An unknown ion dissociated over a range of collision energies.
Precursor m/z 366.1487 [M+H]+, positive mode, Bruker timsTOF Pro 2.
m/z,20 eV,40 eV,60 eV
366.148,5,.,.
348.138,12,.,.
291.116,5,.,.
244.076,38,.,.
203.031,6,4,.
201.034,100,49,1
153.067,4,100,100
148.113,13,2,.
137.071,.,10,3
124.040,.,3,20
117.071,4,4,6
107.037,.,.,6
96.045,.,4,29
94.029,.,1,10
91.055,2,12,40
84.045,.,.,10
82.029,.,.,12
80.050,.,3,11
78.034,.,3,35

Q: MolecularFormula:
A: C17H23N3O4S
Q: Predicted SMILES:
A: CNC(=O)c1cc(S(=O)(=O)N(C)CC(O)Cc2ccccc2)cn1C
